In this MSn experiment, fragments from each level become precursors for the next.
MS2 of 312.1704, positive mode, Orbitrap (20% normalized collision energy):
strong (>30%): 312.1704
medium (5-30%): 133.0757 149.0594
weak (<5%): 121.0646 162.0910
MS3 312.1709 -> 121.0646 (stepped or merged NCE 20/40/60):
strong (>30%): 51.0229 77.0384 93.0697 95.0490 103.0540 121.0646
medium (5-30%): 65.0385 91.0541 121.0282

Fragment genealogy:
C18H22N3O2+ -(C10H13N3O)-> C8H9O+
ADDUCT	[M+H]+
FORMULA	C18H21N3O2
SMILES	CCOc1ccccc1C(=O)N(C)C1CN(c2ccccn2)C1
